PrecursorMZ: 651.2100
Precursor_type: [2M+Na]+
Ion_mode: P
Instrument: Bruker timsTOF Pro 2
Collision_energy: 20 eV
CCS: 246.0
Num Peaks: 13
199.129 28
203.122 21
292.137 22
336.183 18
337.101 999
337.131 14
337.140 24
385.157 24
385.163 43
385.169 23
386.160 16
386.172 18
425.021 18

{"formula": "C14H19FN2O3S", "precursor_ion": "C28H38F2N4NaO6S2+"}
